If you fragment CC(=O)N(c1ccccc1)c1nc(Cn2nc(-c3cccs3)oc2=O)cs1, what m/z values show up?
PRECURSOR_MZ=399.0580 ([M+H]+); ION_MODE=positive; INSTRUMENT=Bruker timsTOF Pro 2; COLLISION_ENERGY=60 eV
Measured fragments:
|MZ|I|
|---|---|
|77.0389|20|
|86.0062|32|
|119.0612|53|
|145.0768|25|
|149.0178|22|
|162.0330|18|
|189.0488|100|
|192.9894|19|
|204.0594|21|
|214.0437|26|
|215.0511|17|
CCS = 190.0
